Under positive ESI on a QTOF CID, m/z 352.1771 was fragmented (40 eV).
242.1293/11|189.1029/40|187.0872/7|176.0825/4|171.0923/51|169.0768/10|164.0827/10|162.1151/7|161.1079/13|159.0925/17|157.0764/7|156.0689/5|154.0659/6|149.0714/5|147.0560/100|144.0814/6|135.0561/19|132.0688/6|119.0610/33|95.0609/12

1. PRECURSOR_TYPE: [M+H]+
2. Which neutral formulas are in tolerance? C19H21N5O2 (+0.9 ppm), C17H26N3O3P (-3.9 ppm), C18H26ClN3O2 (-4.4 ppm), C13H23F2N5O4 (-5.7 ppm), C14H19F2N9 (-9.5 ppm); 40 CHNOPSFCl formulas within 10 ppm
3. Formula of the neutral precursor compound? C19H21N5O2
4. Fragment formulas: 189.1029 C11H13N2O+, 171.0923 C11H11N2+, 161.1079 C10H13N2+, 159.0925 C10H11N2+, 147.0560 C8H7N2O+, 135.0561 C7H7N2O+, 119.0610 C7H7N2+, 95.0609 C5H7N2+
5. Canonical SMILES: Cc1cnn(Cc2cc(C(=O)Nc3ccccc3N3CCCC3)no2)c1
